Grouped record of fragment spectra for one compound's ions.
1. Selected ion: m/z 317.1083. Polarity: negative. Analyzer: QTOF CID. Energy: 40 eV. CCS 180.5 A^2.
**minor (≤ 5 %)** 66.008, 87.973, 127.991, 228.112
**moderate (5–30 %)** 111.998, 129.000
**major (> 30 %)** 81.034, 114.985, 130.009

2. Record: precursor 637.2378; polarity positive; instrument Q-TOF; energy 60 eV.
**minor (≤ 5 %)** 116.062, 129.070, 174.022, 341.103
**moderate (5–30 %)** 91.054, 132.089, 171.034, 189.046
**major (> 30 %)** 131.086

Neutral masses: 318.1156 from 317.1083 as [M-H]-; 318.1153 from 637.2378 as [2M+H]+.
Question: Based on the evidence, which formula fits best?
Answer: C15H18N4O2S
Question: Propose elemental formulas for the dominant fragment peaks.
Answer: from the [2M+H]+ precursor, 171.034 C5H7N4OS+; 131.086 C10H11+; 129.070 C10H9+; 91.054 C7H7+
Question: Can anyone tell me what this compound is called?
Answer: N-[cyclopropyl(phenyl)methyl]-2-(3-methanesulfinyl-4H-1,2,4-triazol-4-yl)acetamide
Question: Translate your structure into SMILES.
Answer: CS(=O)c1nncn1CC(=O)NC(c1ccccc1)C1CC1
